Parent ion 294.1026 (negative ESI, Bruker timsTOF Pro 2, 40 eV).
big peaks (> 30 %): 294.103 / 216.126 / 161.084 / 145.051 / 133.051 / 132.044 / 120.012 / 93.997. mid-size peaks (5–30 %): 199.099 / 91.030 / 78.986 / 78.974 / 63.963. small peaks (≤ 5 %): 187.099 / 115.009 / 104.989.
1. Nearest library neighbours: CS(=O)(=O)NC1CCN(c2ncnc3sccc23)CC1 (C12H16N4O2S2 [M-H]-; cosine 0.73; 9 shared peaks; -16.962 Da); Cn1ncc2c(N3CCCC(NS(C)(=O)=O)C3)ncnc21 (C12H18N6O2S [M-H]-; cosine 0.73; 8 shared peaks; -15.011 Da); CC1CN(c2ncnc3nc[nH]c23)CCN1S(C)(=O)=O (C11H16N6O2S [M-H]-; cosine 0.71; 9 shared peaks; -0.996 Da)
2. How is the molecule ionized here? [M-H]-
3. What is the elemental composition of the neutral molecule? C12H17N5O2S
4. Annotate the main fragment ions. 216.126 C11H14N5-, 199.099 C11H11N4-, 161.084 C8H9N4-, 145.051 C7H5N4-, 133.051 C6H5N4-, 120.012 C3H6NO2S-, 93.997 CH4NO2S-, 78.974 HNO2S-
5. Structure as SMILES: S(C)(=O)(=O)NC1CCN(c2ncnc3[nH]ccc23)CC1
